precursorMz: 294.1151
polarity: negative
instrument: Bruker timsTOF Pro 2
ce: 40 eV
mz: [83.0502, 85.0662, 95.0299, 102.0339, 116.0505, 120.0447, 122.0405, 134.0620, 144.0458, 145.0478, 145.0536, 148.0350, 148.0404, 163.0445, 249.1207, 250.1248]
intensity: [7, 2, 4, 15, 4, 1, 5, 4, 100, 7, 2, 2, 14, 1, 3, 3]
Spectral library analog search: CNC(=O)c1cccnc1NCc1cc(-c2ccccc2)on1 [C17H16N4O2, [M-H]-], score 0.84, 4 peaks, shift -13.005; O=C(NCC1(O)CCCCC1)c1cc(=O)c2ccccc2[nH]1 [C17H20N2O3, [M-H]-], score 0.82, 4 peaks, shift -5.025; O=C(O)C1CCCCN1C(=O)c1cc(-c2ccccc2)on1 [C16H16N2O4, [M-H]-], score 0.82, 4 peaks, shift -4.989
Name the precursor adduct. [M-H]-
Mass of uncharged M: 295.1220
Which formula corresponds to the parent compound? C15H18FNO4
Give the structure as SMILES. O=C(O)Cc1ccc(NC(=O)COC2CCCC2)cc1F
